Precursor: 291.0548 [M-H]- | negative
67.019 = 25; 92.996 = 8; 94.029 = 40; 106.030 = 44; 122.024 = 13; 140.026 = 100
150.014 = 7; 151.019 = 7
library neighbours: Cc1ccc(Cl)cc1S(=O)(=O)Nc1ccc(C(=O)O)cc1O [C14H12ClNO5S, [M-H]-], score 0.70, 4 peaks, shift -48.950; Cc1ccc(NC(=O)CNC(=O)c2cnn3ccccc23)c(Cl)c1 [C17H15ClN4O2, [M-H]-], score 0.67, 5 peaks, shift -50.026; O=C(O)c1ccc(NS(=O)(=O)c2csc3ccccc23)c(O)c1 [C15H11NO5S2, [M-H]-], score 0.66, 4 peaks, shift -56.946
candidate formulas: C10H14FN2O5P (-1.2 ppm), C14H13ClN2O3 (+2.1 ppm), C13H18Cl2O3 (-4.2 ppm), C7H15F3N4OS2 (-6.4 ppm), C9H13ClF4N2O2 (+6.5 ppm); 62 CHNOPSFCl formulas within 10 ppm
formula: C14H13ClN2O3
groups: amide; benzene ring; furan; aryl chloride
smiles: C(NC(=O)c1ccoc1)C(=O)Nc1ccc(Cl)cc1C
instrument: Bruker timsTOF Pro 2
collision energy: 60 eV
ccs: 167.4
